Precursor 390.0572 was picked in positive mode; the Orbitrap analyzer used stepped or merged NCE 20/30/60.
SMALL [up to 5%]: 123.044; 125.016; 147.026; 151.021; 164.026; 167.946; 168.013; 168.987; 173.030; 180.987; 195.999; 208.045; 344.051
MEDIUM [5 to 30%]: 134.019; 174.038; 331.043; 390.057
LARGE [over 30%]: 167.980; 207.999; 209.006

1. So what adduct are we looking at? [M+H]+
2. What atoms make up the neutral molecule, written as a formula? C19H16ClNO4S
3. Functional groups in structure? carboxylic acid; benzene ring; thiazole; aryl chloride
4. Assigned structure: Cc1cc(OCc2nc(-c3ccccc3Cl)cs2)ccc1OCC(=O)O
